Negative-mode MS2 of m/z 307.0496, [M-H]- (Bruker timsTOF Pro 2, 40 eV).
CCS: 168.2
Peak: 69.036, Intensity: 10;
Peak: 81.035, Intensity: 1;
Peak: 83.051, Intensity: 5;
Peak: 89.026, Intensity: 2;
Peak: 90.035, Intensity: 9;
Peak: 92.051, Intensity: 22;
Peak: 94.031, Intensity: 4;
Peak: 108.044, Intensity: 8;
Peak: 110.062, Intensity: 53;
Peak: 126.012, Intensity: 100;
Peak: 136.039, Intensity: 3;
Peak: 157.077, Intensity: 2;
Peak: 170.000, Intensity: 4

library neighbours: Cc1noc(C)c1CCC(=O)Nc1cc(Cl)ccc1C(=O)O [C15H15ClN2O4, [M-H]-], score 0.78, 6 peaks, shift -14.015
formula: C14H13ClN2O4
fragments: 126.012 C6H5ClN-, 110.062 C6H8NO-, 108.044 C6H6NO-, 92.051 C6H6N-, 90.035 C6H4N-
rdbe: 9
groups: carboxylic acid; amide; benzene ring; aryl chloride
smiles: Cc1noc(C)c1CC(=O)Nc1cc(C(=O)O)ccc1Cl
